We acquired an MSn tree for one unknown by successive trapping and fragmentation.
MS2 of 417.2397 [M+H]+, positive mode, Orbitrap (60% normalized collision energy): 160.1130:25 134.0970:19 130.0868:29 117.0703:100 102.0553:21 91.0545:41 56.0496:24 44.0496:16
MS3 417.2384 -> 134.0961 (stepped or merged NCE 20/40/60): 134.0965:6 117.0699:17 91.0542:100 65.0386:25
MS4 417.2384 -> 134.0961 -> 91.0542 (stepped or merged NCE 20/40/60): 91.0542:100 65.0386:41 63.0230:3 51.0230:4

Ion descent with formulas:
C23H33N2O5+ -(C14H21NO5)-> C9H12N+ -(C2H5N)-> C7H7+
{"formula": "C23H32N2O5", "name": "Ramipril (Altace)", "smiles": "c1cccc(CCC(NC(C)C(=O)N2C(C(=O)O)CC3CCCC32)C(=O)OCC)c1"}
